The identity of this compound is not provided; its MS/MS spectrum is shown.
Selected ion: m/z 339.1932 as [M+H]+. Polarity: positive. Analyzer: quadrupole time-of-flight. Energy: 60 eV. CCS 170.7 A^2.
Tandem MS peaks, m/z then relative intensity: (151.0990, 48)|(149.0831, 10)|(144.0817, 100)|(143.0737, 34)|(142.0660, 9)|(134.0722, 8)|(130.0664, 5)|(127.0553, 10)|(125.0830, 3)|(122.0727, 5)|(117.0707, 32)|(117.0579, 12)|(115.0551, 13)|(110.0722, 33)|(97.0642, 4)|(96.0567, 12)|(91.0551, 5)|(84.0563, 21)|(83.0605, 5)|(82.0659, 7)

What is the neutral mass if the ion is [M+H]+? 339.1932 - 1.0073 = 338.1859 Da.
Within 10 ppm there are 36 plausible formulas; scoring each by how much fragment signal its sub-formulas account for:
C18H22N6O +1.2 ppm, 100%
C15H23FN6O2 -2.2 ppm, 100%
C16H27N4O2P -3.7 ppm, 100%
Result: C18H22N6O (+1.2 ppm, RDBE 11). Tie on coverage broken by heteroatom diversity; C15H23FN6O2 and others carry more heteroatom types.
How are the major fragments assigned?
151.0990 C7H11N4+, loss of C11H12N2O
144.0817 C10H10N+, loss of C8H13N5O
143.0737 C10H9N+, loss of C8H14N5O
127.0553 C10H7+, loss of C8H16N6O
117.0579 C8H7N+, loss of C10H16N5O
115.0551 C9H7+, loss of C9H16N6O
110.0722 C5H8N3+, loss of C13H15N3O
96.0567 C4H6N3+, loss of C14H17N3O
84.0563 C3H6N3+, loss of C15H17N3O
Fragment-to-structure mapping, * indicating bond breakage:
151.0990 *C1Cn2c(C)nnc2CN1C
144.0817 *CCc1ccc2[nH]ccc2c1
143.0737 *CCc1ccc2[nH]ccc2c1
117.0579 *c1ccc2[nH]ccc2c1
Best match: N-[2-(1H-indol-5-yl)ethyl]-3,7-dimethyl-5H,6H,7H,8H-[1,2,4]triazolo[4,3-a]pyrazine-6-carboxamide (C18H22N6O), SMILES c1c[nH]c2ccc(CCNC(=O)C3Cn4c(C)nnc4CN3C)cc12
